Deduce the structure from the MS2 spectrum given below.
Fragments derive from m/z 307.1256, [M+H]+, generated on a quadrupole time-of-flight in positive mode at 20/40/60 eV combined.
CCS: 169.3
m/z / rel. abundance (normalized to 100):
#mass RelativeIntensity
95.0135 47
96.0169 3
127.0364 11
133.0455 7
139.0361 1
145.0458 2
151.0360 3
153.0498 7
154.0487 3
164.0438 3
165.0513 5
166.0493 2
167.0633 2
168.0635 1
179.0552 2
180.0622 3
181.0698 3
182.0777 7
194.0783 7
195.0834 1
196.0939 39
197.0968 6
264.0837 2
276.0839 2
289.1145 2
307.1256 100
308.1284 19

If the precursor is [M+H]+, then M = 307.1256 - 1.0073 = 306.1183 Da.
My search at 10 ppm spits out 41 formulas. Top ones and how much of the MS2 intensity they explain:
C11H22N4O2S2 -0.3 ppm, 79%
C16H16F2N2O2 +1.1 ppm, 82%
C11H14N8O3 -1.8 ppm, 76%
C10H18N4O7 +2.5 ppm, 79%
Most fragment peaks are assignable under C16H16F2N2O2, so it is kept (+1.1 ppm, RDBE 9).
Fragment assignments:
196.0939 C11H12F2N+, loss of C5H5NO2
194.0783 C11H10F2N+, loss of C5H7NO2
182.0777 C10H10F2N+, loss of C6H7NO2
165.0513 C10H7F2+, loss of C6H10N2O2
153.0498 C9H7F2+, loss of C7H10N2O2
127.0364 C7H5F2+, loss of C9H12N2O2
95.0135 C5H3O2+, loss of C11H14F2N2
Assigned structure CN1CCC(NC(=O)c2ccoc2)C1c1ccc(F)c(F)c1; molecular formula C16H16F2N2O2.
